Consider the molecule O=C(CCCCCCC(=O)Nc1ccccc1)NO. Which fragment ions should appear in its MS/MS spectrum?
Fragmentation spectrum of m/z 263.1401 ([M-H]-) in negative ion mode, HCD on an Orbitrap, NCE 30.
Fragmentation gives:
m/z 41.9981 100.0 CNO-, 111.0810 81.8 C7H11O-, 92.0500 63.9 C6H6N-, 126.0919 23.9 C7H12NO-, 263.1391 22.9 C14H19N2O3-, 83.0497 8.9 C5H7O-, 96.0449 8.6 C5H6NO-, 58.0293 5.4 C2H4NO-, 133.0403 5.4, 71.0133 5.0 C3H3O2-, 219.1495 5.0 C13H19N2O-, 57.9929 4.1 CNO2-, 202.1229 4.0 C13H16NO-, 107.0610 4.0, 124.0763 3.8 C7H10NO-, 109.0654 3.2 C7H9O-, 57.0340 3.0 C3H5O-, 97.0654 2.1 C6H9O-, 96.0814 2.1 C6H10N-.
